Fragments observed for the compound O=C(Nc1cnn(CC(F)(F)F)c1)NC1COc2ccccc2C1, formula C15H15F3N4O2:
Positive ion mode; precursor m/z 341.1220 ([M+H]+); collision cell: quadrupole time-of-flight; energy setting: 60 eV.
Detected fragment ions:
strong (>30%): 77.040 105.071
medium (5-30%): 79.054 103.055 107.050 110.021 115.054 133.066
Collision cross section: 260.8
